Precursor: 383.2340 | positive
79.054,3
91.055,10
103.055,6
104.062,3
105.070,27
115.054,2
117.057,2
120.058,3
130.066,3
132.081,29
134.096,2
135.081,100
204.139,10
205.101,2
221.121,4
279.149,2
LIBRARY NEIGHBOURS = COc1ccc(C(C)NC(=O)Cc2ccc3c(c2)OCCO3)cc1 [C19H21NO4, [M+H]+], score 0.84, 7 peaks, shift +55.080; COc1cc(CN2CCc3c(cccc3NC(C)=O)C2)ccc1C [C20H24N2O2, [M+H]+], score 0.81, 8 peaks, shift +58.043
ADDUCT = [M+H]+
NEUTRAL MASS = 382.2256
FORMULA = C23H30N2O3
FRAGMENTS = 135.081 C9H11O+; 132.081 C9H10N+; 105.070 C8H9+
RDBE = 10
GROUPS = amide, methoxy, tertiary amine, benzene ring, morpholine
SMILES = COCc1ccc(CNC(=O)CN2CC(c3ccccc3)OCC2(C)C)cc1
INSTRUMENT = Bruker timsTOF Pro 2
COLLISION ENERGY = 40 eV
CCS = 203.3
